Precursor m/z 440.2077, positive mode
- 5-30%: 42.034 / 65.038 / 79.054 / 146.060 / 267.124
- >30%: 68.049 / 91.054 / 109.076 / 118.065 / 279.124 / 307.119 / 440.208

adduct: [M+H]+
candidate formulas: C26H33NOS2 (+0.2 ppm), C26H25N5O2 (-0.9 ppm), C11H32ClFN9O4P (+3.8 ppm); 60 CHNOPSFCl formulas within 5 ppm
formula: C26H25N5O2
smiles: Cc1cc(C)n(-c2nc(-c3ccccc3)cc(=O)n2CC(=O)N2CCCc3ccccc32)n1
instrument: Orbitrap ID-X, MSn scans merged into one pseudo-MS2
collision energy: stepped or merged NCE 20/30/40/60
